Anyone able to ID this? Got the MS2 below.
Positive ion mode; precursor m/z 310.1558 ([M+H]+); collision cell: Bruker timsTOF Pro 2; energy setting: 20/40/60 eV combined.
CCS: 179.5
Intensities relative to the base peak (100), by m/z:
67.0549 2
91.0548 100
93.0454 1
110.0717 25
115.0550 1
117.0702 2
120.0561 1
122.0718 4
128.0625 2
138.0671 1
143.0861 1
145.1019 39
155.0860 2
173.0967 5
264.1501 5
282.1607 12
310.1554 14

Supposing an [M+H]+ ion, M works out to 310.1558 - 1.0073 = 309.1485 Da.
Exam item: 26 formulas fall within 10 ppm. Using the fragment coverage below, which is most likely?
C9H21FN7O2P +2.2 ppm, 97%
C18H19N3O2 +2.6 ppm, 98%
C13H20ClN7 +5.3 ppm, 90%
C13H17F2N7 -9.1 ppm, 89%
Result: C18H19N3O2 (+2.6 ppm, RDBE 11). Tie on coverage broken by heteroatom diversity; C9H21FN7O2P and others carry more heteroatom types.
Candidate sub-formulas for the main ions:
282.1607 C17H20N3O+, loss of carbon monoxide (CO)
264.1501 C17H18N3+, loss of CH2O2
145.1019 C11H13+, loss of C7H7N3O2
122.0718 C6H8N3+, loss of C12H12O2
91.0548 C7H7+, loss of C11H13N3O2; benzyl/tropylium
Formula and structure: C18H19N3O2; Cc1cc(Cc2noc(C3CCC(c4ccccc4)C3)n2)no1
